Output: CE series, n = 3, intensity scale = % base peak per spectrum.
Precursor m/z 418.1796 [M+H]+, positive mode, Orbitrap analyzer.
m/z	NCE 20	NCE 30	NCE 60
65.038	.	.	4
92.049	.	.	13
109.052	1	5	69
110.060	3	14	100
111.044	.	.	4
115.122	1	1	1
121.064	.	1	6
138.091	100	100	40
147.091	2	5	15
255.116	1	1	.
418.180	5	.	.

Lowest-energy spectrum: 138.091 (C8H12NO+) on top. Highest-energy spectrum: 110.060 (C6H8NO+) on top.
Dominant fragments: 147.091 C9H11N2+; 138.091 C8H12NO+; 110.060 C6H8NO+; 109.052 C6H7NO+; 92.049 C6H6N+
Deduce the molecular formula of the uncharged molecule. C21H27N3O4S
Which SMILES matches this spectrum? c12cc(NC(=O)Nc3ccccc3OCC)ccc1N(S(=O)(=O)CCC)CCC2
